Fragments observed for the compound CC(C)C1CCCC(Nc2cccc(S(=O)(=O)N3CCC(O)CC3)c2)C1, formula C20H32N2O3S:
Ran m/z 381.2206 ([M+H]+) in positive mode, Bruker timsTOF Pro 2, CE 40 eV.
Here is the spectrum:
# MZ	Height	ion
239.086	28
185.039	67
156.012	100	C6H6NO2S+
106.065	6	C7H8N+
92.050	90	C6H6N+
84.081	7	C5H10N+
83.086	13	C6H11+
82.066	5	C5H8N+
Ion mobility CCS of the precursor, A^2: 200.5
